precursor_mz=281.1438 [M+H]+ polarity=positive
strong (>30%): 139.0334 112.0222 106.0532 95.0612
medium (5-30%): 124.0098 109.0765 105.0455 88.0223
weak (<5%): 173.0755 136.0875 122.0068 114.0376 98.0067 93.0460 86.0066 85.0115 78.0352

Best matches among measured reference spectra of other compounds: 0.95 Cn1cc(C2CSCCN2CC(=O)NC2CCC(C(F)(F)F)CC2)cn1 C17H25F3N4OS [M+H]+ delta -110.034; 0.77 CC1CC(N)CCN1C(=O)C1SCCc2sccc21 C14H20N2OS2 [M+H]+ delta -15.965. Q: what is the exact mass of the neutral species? 280.1358. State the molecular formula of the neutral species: C13H20N4OS. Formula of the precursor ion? C13H21N4OS+. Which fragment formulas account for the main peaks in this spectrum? 139.0334 C6H7N2S+; 106.0532 C6H6N2+; 95.0612 C5H7N2+. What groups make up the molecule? amide; tertiary amine; thioether; pyrazole. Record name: N-cyclopropyl-2-[3-(1-methyl-1H-pyrazol-4-yl)thiomorpholin-4-yl]acetamide. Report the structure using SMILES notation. Cn1cc(C2CSCCN2CC(=O)NC2CC2)cn1. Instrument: Bruker timsTOF Pro 2. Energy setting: 40 eV. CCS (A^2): 164.2.
